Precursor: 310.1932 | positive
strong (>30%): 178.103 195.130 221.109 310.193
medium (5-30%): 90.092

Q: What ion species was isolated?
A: [M+H]+
Q: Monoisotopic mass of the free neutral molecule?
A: 309.1853
Q: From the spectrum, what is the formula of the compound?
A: C16H24FN3O2
Q: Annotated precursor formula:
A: C16H25FN3O2+
Q: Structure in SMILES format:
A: CCC(CO)NC(=O)NC1CCCN(c2cccc(F)c2)C1
Q: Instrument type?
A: Bruker timsTOF Pro 2
Q: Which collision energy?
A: 20 eV
Q: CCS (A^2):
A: 173.3
